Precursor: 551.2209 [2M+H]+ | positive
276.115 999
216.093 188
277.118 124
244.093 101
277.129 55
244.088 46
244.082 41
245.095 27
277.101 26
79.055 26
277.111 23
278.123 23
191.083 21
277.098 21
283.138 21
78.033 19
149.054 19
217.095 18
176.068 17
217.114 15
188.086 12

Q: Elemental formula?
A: C14H14FN3O2
Q: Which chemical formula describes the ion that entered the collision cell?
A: C28H29F2N6O4+
Q: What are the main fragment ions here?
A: 244.088 C13H11FN3O+, 216.093 C12H11FN3+
Q: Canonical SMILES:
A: COC(=O)C1CCc2nnc(-c3ccccc3F)n2C1
Q: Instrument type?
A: Bruker timsTOF Pro 2
Q: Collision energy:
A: 60 eV
